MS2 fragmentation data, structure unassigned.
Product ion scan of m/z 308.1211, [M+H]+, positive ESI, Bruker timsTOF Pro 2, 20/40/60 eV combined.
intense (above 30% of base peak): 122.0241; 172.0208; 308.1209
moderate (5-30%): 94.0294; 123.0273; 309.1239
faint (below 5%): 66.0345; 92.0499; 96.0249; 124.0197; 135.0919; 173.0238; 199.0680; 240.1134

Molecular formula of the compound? C15H15F2N3O2. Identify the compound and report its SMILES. CCN(Cc1ccccn1)C(=O)c1ccc(OC(F)F)nc1.
